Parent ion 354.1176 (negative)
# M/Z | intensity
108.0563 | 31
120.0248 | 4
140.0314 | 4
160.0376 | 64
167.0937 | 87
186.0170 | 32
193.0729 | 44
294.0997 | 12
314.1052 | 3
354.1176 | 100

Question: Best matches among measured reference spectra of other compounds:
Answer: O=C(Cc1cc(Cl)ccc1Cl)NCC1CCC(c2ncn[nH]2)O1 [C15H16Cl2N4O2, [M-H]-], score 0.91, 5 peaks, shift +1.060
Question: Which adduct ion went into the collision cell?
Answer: [M-H]-
Question: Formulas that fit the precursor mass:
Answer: C15H16F3N5O2 (-2.1 ppm), C11H21N3O10 (+6.1 ppm), C15H25ClF2NO2P (-8.7 ppm), C7H21ClF3N9S (-9.1 ppm); 78 CHNOPSFCl formulas within 10 ppm
Question: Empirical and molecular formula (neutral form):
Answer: C15H16F3N5O2
Question: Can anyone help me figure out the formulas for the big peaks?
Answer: 193.0729 C8H9N4O2-, 167.0937 C7H11N4O-, 160.0376 C7H5F3N-
Question: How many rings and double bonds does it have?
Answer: 9
Question: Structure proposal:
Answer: O=C(Cc1cnccc1C(F)(F)F)NCC1CCC(c2ncn[nH]2)O1
Question: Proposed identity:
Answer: N-{[(2R,5S)-5-(1H-1,2,4-triazol-5-yl)oxolan-2-yl]methyl}-2-[4-(trifluoromethyl)pyridin-3-yl]acetamide
Question: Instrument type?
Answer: Bruker timsTOF Pro 2
Question: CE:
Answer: 20/40/60 eV combined
Question: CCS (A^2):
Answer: 255.7
